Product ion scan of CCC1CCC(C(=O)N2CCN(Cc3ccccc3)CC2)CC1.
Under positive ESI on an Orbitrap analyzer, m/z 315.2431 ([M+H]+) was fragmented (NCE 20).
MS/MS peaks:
strong (>30%): 177.139 315.243
medium (5-30%): 91.054 111.117 272.201
weak (<5%): 69.070 175.123
